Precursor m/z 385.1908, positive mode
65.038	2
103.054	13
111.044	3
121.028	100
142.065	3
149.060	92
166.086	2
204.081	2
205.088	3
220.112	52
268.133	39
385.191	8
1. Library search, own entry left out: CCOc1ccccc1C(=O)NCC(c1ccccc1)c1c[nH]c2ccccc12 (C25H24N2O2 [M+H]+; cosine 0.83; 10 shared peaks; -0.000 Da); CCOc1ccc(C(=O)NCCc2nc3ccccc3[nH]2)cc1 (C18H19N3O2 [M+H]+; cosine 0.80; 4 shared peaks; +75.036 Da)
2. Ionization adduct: [M+H]+
3. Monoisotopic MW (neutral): 384.1838
4. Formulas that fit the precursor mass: C25H24N2O2 (-0.7 ppm), C12H26ClF5N6 (+2.0 ppm), C16H30ClFN2O5 (+2.1 ppm); 40 CHNOPSFCl formulas within 5 ppm
5. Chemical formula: C25H24N2O2
6. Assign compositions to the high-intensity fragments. 220.112 C16H14N+, 149.060 C9H9O2+, 121.028 C7H5O2+
7. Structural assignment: CCOc1ccc(C(=O)NCC(c2ccccc2)c2c[nH]c3ccccc23)cc1
8. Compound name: 4-ethoxy-N-[2-(1H-indol-3-yl)-2-phenylethyl]benzamide
9. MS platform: Orbitrap ID-X
10. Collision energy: stepped or merged NCE 15/20/60
